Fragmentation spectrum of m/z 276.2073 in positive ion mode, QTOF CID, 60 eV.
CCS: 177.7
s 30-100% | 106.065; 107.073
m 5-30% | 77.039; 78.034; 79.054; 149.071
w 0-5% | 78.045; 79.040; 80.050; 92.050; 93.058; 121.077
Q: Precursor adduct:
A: [M+H]+
Q: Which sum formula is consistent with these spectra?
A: C16H25N3O
Q: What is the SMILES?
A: Cc1ncccc1CNC(=O)NC1CC1CC(C)(C)C
